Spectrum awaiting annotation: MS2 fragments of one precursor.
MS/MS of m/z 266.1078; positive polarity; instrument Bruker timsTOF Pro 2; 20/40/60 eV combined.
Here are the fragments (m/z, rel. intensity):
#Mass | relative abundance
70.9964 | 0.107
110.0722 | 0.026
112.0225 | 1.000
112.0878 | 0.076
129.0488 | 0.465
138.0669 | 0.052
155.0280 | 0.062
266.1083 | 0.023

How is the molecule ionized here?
[M+H]+
Formula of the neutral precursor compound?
C11H15N5OS
Structure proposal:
CCn1cc(NC(=O)NCc2csc(C)n2)cn1
